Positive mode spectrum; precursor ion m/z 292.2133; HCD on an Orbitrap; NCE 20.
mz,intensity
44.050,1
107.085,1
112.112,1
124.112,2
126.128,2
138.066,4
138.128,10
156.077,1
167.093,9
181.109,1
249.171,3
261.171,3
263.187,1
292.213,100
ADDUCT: [M+H]+
FORMULA: C15H25N5O
PRECURSOR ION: C15H26N5O+
FRAGMENTS: 167.093 C7H11N4O+; 138.128 C9H16N+; 138.066 C6H8N3O+
SMILES: CCn1nc(C)c(C(=O)N2CCC3(CCCN3C)CC2)n1
